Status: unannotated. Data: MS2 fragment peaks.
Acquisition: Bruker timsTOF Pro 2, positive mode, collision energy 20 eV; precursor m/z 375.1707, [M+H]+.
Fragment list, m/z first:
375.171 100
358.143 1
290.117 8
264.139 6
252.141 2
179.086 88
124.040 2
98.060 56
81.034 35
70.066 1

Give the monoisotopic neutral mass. 374.1630. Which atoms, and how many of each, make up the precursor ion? C23H23N2O3+. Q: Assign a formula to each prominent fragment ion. 179.086 C14H11+, 98.060 C5H8NO+, 81.034 C5H5O+. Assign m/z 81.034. C5H5O+. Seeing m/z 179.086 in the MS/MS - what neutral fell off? C9H12N2O3. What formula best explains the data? C23H22N2O3. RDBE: 14. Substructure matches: amide; lactam; benzene ring; furan. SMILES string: O=C(NCc1ccccc1-c1ccc(CN2CCCC2=O)cc1)c1ccoc1.
